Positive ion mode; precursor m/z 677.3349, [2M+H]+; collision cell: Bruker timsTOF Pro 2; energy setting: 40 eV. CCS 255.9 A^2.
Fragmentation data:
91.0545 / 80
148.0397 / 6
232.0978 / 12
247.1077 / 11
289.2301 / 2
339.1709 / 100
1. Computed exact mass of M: 338.1630
2. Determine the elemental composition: C20H22N2O3
3. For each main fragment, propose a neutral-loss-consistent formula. 339.1709 C20H23N2O3+, 247.1077 C13H15N2O3+, 232.0978 C13H14NO3+, 148.0397 C8H6NO2+, 91.0545 C7H7+
4. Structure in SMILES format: NC(=O)c1ccc(C(=O)N2CCC(COCc3ccccc3)C2)cc1
